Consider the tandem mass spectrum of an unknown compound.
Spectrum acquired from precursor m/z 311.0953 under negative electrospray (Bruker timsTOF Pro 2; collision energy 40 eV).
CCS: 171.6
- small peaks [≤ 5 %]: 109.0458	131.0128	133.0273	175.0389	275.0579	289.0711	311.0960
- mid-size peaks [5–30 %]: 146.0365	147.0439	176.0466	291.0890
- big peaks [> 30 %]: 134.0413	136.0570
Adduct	[M-H]-
Neutral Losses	FH (hydrogen fluoride) to 291.0890
Formula	C16H13FN4O2
Smiles	Cn1ncc2c(O)c(C(=O)N3CCc4ccc(F)cc43)cnc21
